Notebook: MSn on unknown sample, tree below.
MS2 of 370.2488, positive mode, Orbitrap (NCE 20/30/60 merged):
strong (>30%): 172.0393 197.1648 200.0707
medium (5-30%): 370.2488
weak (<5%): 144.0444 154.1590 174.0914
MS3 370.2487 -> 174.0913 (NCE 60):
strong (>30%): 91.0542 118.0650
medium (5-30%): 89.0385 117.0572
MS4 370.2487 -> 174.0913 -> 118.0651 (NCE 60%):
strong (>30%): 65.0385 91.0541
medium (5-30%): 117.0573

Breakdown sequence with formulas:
C22H32N3O2+ -(C11H20N2O)-> C11H12NO+ -(C3H4O)-> C8H8N+
ADDUCT: [M+H]+
FORMULA: C22H31N3O2
CLASS: Organoheterocyclic compounds > Indoles and derivatives > Indolecarboxylic acids and derivatives
SMILES: c1cccc2c1c(C(=O)NCC1CCN(CCCC)CC1)c1n2CCCO1
NAME: Piboserod
